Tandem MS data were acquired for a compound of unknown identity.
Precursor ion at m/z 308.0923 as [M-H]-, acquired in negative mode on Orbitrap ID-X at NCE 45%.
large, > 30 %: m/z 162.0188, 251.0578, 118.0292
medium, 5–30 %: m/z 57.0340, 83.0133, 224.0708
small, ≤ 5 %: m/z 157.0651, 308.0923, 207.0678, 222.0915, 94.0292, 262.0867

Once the [M-H]- adduct is accounted for, M = 308.0923 + 1.0073 = 309.0996 Da.
A 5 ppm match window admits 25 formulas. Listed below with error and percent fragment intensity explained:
C13H16ClN5O2 +1.0 ppm, 100%
C12H16N5O3P +1.6 ppm, 99%
C18H15NO4 -1.7 ppm, 100%
Result: C18H15NO4 (-1.7 ppm, RDBE 12). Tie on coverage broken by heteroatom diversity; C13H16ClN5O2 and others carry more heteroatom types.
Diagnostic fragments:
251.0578 C15H9NO3-, loss of C3H5O
224.0708 C14H10NO2-, loss of C4H4O2
222.0915 C15H12NO-, loss of C3H2O3
162.0188 C8H4NO3-, loss of C10H10O
118.0292 C7H4NO-, loss of C11H10O3
57.0340 C3H5O-, loss of C15H9NO3
Note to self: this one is CC(=O)CC(c1ccccc1)c1c(O)c2ncccc2oc1=O, C18H15NO4.
